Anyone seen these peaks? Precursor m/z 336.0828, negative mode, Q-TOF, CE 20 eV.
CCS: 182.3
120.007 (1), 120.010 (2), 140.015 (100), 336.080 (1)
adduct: [M-H]-
candidate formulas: C13H10F3N7O (+0.5 ppm), C15H16FN3O3S (+1.3 ppm), C7H12F5N7O3 (-6.2 ppm); 82 CHNOPSFCl formulas within 10 ppm
formula: C15H16FN3O3S
smiles: CCc1nc(CCNC(=O)c2ccc([N+](=O)[O-])cc2F)sc1C
